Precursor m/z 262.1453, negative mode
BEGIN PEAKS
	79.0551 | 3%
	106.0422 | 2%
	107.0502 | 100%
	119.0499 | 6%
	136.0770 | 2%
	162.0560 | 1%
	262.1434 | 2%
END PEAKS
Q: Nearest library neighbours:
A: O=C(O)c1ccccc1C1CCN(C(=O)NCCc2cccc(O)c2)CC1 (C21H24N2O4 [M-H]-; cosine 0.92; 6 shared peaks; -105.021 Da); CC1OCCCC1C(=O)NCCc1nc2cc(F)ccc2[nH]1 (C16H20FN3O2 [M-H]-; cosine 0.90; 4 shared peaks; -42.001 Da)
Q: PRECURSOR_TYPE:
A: [M-H]-
Q: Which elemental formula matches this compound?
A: C15H21NO3
Q: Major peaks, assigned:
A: 119.0499 C8H7O-, 107.0502 C7H7O-
Q: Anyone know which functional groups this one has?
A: amide; phenol; benzene ring
Q: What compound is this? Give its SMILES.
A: O=C(CC1CCOCC1)NCCc1cccc(O)c1
Q: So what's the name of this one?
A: N-[2-(3-hydroxyphenyl)ethyl]-2-(oxan-4-yl)acetamide
Q: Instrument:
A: Bruker timsTOF Pro 2
Q: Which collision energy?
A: 40 eV
Q: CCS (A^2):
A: 161.6
